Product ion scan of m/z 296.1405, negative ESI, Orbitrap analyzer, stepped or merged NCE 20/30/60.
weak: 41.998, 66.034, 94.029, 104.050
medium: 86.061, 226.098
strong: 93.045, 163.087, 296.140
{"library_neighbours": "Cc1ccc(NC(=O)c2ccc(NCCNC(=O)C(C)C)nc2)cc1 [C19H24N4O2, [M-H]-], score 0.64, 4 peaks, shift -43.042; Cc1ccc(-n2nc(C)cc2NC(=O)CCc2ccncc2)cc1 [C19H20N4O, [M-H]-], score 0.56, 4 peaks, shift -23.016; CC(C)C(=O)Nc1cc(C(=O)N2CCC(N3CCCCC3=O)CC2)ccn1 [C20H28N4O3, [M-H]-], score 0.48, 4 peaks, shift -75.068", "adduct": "[M-H]-", "formula": "C17H19N3O2", "fragments": "226.098 C13H12N3O-, 163.087 C9H11N2O-, 93.045 C5H5N2-, 86.061 C4H8NO-", "groups": "amide, benzene ring, pyridine", "smiles": "O=C(Nc1cc(C(=O)NCc2ccccc2)ccn1)C(C)C"}
